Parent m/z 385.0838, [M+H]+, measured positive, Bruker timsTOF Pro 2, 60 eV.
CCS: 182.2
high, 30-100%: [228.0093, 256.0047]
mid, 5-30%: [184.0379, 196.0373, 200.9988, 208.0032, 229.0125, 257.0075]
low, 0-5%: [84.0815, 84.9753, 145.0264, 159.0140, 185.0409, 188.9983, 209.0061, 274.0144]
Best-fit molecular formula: C17H15F3N2O3S
Elucidated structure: O=C(O)C1CCCN(C(=O)c2csc(-c3cccc(C(F)(F)F)c3)n2)C1
